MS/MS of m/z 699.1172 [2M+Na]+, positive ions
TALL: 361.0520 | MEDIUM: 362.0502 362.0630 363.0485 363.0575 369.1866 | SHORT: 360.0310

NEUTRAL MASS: 338.0634
FORMULA: C16H13ClF2N2O2
INSTRUMENT: Bruker timsTOF Pro 2
COLLISION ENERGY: 20 eV
CCS: 278.2
